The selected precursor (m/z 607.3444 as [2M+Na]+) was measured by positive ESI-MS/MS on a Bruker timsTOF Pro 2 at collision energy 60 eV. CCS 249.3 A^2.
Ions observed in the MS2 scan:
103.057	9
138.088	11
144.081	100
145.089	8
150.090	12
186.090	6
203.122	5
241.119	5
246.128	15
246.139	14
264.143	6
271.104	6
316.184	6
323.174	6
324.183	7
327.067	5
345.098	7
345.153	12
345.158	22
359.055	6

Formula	C16H24N2O3
Fragments	203.122 C12H15N2O+
Smiles	Cc1noc(C2CC2)c1C(=O)NCC(O)C1CCCCC1
Name	N-(2-cyclohexyl-2-hydroxyethyl)-5-cyclopropyl-3-methyl-1,2-oxazole-4-carboxamide
